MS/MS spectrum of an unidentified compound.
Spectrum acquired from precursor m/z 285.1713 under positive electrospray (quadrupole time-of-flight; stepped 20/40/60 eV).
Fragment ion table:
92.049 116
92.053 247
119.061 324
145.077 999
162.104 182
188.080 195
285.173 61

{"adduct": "[M+H-CH3OH]+", "neutral_mass": "316.1899", "precursor_ion": "C16H21N4O+", "fragments": "162.104 C9H12N3+, 145.077 C9H9N2+, 119.061 C7H7N2+", "formula": "C17H24N4O2", "rdbe": "8", "groups": "methoxy; urea; pyridine; imidazole", "smiles": "COC(C)(CNC(=O)NCc1cn2cc(C)ccc2n1)C1CC1"}
